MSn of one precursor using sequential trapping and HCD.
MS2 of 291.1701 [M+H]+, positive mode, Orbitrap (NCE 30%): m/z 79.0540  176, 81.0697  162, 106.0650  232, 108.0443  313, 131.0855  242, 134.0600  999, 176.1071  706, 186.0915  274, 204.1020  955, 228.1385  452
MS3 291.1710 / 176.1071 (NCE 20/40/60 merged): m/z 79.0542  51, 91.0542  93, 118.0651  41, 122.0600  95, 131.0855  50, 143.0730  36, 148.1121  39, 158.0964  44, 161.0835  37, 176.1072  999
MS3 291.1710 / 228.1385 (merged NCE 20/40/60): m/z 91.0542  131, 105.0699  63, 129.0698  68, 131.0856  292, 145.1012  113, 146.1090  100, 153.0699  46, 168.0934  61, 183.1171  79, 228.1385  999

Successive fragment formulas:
C16H23N2O3+, minus C5H9NO2 gives C11H14NO+
C16H23N2O3+, minus CH5NO2 gives C15H18NO+
Formula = C16H22N2O3
Class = Lipids and lipid-like molecules > Fatty Acyls > Fatty amides
Smiles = CC(=CC=CC=CCc1cnco1)C(O)C(C)(C)C(N)=O
Name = Phthoxazolin
Reported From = Streptomyces avermitilis, Streptomyces albus
